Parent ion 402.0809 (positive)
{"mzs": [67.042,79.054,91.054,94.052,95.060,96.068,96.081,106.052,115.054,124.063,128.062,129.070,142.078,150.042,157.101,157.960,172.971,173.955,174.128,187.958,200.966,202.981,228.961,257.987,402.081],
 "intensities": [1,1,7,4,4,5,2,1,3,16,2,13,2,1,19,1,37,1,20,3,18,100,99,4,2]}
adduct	[M+H]+
formula	C19H20BrN3O2
smiles	O=c1c(NC(=O)N2CC3(CCC3)C2c2ccccc2)cc(Br)cn1C
instrument	Orbitrap ID-X
collision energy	merged NCE 15/20/60
